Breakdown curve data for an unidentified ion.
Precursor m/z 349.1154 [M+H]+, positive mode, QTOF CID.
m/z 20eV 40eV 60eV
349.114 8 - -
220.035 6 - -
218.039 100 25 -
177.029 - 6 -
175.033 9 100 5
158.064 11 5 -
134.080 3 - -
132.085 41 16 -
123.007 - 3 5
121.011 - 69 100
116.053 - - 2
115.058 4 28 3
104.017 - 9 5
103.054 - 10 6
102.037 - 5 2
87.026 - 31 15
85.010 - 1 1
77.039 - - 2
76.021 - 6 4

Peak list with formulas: 218.039 C10H8N3OS+; 175.033 C9H7N2S+; 158.064 C7H12NOS+; 132.085 C6H14NS+; 115.058 C6H11S+; 87.026 C4H7S+
Neutral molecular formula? C16H20N4OS2
Elucidated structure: CC1SCCN(C(=O)NCc2nnc(-c3ccccc3)s2)C1C
